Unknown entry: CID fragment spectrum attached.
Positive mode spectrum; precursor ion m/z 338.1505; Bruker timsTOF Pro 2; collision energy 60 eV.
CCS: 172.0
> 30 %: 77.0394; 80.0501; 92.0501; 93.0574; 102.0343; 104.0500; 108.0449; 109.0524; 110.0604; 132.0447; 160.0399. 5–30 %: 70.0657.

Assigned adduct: [M+H]+. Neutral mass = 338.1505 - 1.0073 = 337.1432 Da.
Only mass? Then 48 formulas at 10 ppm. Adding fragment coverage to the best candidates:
C12H19N9OS -0.3 ppm, 100%
C16H20FN3O4 -1.7 ppm, 100%
C19H19N3O3 +1.7 ppm, 100%
Fragment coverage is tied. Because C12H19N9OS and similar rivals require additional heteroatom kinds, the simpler C19H19N3O3 is chosen (+1.7 ppm; RDBE 12).
Fragment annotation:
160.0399 C9H6NO2+, loss of C10H14N2O
132.0447 C8H6NO+, loss of C11H14N2O2
110.0604 C6H8NO+, loss of C13H12N2O2
108.0449 C6H6NO+, loss of C13H14N2O2
104.0500 C7H6N+, loss of C12H14N2O3
102.0343 C7H4N+, loss of C12H16N2O3
93.0574 C6H7N+, loss of C13H13N2O3
92.0501 C6H6N+, loss of C13H14N2O3
77.0394 C6H5+, loss of C13H15N3O3; phenyl
Identified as O=C(Cc1noc2ccccc12)N1CCC(OCc2ccncc2)C1 (molecular formula C19H19N3O3).
